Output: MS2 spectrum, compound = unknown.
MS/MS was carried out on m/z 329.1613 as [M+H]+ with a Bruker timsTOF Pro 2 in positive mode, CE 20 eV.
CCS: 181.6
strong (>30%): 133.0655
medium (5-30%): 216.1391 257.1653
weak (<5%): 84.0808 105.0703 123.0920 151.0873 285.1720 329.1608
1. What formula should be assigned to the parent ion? C17H21N4O3+
2. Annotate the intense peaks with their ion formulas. 216.1391 C14H18NO+; 133.0655 C9H9O+
3. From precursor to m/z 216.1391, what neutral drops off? C3H3N3O2
4. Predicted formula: C17H20N4O3
5. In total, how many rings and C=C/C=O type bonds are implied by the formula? 10
6. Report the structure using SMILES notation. C1(n2cc(C(=O)O)nn2)CCCN(C(=O)c2ccc(C)c(C)c2)C1
